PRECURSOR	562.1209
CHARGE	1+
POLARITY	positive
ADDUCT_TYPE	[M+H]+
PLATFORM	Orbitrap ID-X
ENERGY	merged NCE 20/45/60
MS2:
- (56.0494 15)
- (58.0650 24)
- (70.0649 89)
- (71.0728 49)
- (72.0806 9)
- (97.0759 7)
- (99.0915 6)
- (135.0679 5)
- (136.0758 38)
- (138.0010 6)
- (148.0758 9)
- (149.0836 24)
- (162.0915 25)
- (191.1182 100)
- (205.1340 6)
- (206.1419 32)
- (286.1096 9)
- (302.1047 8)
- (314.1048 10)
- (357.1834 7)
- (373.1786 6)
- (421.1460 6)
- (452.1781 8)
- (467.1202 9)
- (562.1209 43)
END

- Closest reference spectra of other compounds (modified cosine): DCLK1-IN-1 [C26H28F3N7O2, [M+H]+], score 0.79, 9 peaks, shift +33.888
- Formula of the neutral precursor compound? C23H28BrN7O3S
- Major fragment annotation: 191.1182 C11H15N2O+, 71.0728 C4H9N+, 70.0649 C4H8N+
- SMILES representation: CNS(=O)(=O)c1ccccc1Nc1nc(Nc2ccc(N3CCN(C)CC3)cc2OC)ncc1Br
- Common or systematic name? ALK inhibitor 1
